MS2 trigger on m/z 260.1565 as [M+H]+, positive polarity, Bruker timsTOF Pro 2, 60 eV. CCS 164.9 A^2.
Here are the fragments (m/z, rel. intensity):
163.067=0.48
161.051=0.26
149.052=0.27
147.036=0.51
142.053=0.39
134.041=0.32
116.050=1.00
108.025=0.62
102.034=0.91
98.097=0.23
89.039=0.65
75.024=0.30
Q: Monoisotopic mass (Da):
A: 259.1485
Q: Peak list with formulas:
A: 163.067 C9H8FN2+, 147.036 C8H4FN2+, 142.053 C9H6N2+, 134.041 C8H5FN+, 116.050 C8H6N+, 108.025 C6H3FN+, 102.034 C7H4N+, 75.024 C6H3+
Q: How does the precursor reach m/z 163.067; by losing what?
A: C6H11N
Q: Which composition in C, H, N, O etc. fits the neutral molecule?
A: C15H18FN3
Q: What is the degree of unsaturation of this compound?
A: 8
Q: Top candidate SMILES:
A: N#Cc1ccc(N2CCN3CCCCC3C2)c(F)c1
